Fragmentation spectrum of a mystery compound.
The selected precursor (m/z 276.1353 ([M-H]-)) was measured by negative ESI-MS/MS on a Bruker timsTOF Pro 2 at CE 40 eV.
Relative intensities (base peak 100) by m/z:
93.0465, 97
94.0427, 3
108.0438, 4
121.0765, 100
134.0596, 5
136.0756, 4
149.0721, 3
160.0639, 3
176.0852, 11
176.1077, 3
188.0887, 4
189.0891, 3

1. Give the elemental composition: C14H19N3O3
2. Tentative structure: CC(C)c1ncncc1C(=O)N1CCC(C(=O)O)CC1
